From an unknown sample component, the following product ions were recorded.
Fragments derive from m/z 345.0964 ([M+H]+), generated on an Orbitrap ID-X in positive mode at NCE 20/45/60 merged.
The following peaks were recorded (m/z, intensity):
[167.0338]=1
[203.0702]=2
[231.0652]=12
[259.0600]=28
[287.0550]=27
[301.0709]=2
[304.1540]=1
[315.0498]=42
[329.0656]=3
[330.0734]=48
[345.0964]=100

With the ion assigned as [M+H]+, the free molecule has mass 345.0964 - 1.0073 = 344.0891.
52 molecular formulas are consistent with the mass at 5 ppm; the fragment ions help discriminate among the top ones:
C16H18F2O4S -0.8 ppm, 99%
C18H16O7 -1.4 ppm, 99%
C9H18FN4O7P -1.7 ppm, 98%
C10H18ClFN4O6 -2.2 ppm, 98%
Equal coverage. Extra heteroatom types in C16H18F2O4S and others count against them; C18H16O7 stands (-1.4 ppm, RDBE 11).
Subformula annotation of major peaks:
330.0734 C17H14O7+, loss of a methyl radical (CH3)
329.0656 C17H13O7+, loss of CH4
315.0498 C16H11O7+, loss of C2H6
287.0550 C15H11O6+, loss of C3H6O
Answer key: Ayanin (C18H16O7); SMILES COc1cc(O)c2c(=O)c(OC)c(-c3ccc(OC)c(O)c3)oc2c1
Caveat: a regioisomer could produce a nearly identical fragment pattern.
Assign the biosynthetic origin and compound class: Shikimates and Phenylpropanoids; Flavonoids
